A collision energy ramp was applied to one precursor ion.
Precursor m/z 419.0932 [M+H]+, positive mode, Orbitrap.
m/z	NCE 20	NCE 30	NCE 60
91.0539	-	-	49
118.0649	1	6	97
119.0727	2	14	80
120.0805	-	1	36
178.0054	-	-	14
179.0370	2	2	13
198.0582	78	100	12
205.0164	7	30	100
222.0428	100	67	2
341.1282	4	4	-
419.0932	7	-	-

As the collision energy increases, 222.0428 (C10H9ClN3O+) gives way to 205.0164 (C10H6ClN2O+) as the dominant ion.
Formula: C19H19ClN4O3S. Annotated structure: CC(NC(=O)c1cn[nH]c1-c1ccc(Cl)cc1)c1cccc(NS(C)(=O)=O)c1.
